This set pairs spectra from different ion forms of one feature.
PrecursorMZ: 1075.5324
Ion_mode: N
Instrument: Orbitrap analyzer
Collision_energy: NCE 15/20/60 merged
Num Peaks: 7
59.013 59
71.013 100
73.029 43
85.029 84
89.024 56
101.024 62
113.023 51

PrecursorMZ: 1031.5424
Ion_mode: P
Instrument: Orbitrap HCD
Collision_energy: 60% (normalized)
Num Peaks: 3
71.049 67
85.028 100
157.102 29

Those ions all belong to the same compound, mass 1030.5342 from 1075.5324 as [M+HCOO]-; 1030.5351 from 1031.5424 as [M+H]+.
FORMULA	C51H82O21
FRAGMENTS	from the [M+H]+ precursor, 85.028 C4H5O2+, 71.049 C4H7O+
SMILES	CC1=C(CCC(C)COC2OC(CO)C(O)C(O)C2O)OC2CC3C4CC=C5CC(OC6OC(CO)C(OC7OC(C)C(O)C(O)C7O)C(O)C6OC6OC(C)C(O)C(O)C6O)CCC5(C)C4CCC3(C)C12
NAME	Pseudoprotodioscin
REPORTED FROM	Smilax china, Dioscorea panthaica, Smilax stans, Asparagus cochinchinensis, among others
